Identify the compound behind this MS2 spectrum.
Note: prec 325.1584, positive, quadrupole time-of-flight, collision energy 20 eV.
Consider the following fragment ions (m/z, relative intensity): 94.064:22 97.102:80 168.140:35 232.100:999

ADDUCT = [M+H]+
NEUTRAL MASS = 324.1508
PRECURSOR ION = C16H25N2O3S+
FRAGMENTS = 232.100 C10H18NO3S+; 97.102 C7H13+
FORMULA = C16H24N2O3S
RDBE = 6
GROUPS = amide; aniline nitrogen; sulfonamide; benzene ring
SMILES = CC1CCCC(C(=O)NCCS(=O)(=O)Nc2ccccc2)C1
